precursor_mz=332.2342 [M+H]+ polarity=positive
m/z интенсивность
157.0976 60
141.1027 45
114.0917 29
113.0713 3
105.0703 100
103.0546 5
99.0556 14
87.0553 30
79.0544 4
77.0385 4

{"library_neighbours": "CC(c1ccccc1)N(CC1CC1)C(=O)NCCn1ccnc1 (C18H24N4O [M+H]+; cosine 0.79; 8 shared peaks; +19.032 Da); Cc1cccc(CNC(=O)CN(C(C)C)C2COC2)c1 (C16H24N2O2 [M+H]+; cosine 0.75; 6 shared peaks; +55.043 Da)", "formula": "C19H29N3O2", "fragments": "157.0976 C7H13N2O2+; 141.1027 C7H13N2O+; 105.0703 C8H9+", "name": "1-(cyclopropylmethyl)-3-[2-(morpholin-4-yl)ethyl]-1-(1-phenylethyl)urea", "smiles": "CC(c1ccccc1)N(CC1CC1)C(=O)NCCN1CCOCC1", "instrument": "Bruker timsTOF Pro 2", "collision_energy": "40 eV", "ccs": "181.2"}
